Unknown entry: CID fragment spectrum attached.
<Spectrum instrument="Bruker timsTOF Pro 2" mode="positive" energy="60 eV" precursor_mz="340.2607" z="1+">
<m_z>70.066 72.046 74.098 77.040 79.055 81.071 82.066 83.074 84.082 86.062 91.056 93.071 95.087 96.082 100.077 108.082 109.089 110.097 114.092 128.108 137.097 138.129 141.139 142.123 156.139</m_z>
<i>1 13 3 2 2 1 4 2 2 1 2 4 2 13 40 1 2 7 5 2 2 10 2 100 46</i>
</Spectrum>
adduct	[M+H]+
formula	C18H33N3O3
groups	amide, urea, piperidine
smiles	CCN(CC)C(=O)CCCNC(=O)N1CCCC2(CCCCO2)C1
name	N,N-diethyl-4-({1-oxa-8-azaspiro[5.5]undecane-8-carbonyl}amino)butanamide
